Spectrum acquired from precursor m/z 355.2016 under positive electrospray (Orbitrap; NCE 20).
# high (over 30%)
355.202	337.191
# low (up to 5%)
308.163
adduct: [M+H]+
formula: C21H26N2O3
fragments: 337.191 C21H25N2O2+
class: Alkaloids and derivatives > Eburnan-type alkaloids
np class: Alkaloids > Tryptophan alkaloids > Aspidosperma-Iboga hybrid type (Vinca alkaloids)
groups: ester; alcohol; methoxy; tertiary amine; benzene ring; indole; piperidine
name: vincamine
smiles: CCC12CCCN3CCc4c(n(c5ccccc45)C(O)(C(=O)OC)C1)C32
